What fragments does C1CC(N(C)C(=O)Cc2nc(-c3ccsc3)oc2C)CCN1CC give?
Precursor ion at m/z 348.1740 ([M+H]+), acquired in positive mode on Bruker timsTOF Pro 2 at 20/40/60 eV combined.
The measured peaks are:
84.081 6 C5H10N+;
110.007 3;
110.991 6;
112.113 67 C7H14N+;
143.155 7 C8H19N2+;
178.033 7 C9H8NOS+;
206.028 32 C10H8NO2S+;
348.175 100 C18H26N3O2S+
Ion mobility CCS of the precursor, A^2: 182.1
